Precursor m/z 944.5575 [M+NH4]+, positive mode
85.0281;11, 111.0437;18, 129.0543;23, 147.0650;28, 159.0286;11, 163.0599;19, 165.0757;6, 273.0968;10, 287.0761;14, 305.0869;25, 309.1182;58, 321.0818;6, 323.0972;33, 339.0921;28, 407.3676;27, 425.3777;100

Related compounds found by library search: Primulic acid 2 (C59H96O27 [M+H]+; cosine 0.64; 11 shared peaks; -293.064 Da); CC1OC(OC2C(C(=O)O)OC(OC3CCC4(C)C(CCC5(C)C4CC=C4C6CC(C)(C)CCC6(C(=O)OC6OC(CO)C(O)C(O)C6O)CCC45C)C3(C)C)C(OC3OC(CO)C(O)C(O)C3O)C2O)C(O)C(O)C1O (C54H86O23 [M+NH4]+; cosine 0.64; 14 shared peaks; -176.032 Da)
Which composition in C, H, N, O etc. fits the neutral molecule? C48H78O17
Product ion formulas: 425.3777 C30H49O+; 407.3676 C30H47+; 323.0972 C12H19O10+; 309.1182 C12H21O9+; 305.0869 C12H17O9+; 163.0599 C6H11O5+; 147.0650 C6H11O4+; 129.0543 C6H9O3+
Unsaturation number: 10
npclassifier: Terpenoids > Triterpenoids
Any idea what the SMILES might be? CC1OC(OC2C(OC3C(OC4CCC5(C)C(CCC6(C)C5CC=C5C7CC(C)(C)CC(O)C7(C)CCC56C)C4(C)C)OC(C(=O)O)C(O)C3O)OC(CO)C(O)C2O)C(O)C(O)C1O
Instrument: Orbitrap ID-X
Which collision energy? 15% (normalized)
